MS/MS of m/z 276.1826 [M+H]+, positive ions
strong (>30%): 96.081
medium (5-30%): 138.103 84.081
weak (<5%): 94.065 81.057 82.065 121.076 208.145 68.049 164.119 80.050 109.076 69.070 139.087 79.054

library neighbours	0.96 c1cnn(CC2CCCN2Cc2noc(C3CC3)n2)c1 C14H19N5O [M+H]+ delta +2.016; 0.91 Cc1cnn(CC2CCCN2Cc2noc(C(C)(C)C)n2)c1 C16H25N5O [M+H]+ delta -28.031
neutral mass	275.1746
formula	C14H21N5O
fragments	138.103 C7H12N3+, 96.081 C6H10N+, 94.065 C6H8N+, 84.081 C5H10N+
smiles	CC(C)c1nc(CN2CCCC2Cn2cccn2)no1
instrument	Bruker timsTOF Pro 2
collision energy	40 eV
ccs	163.6
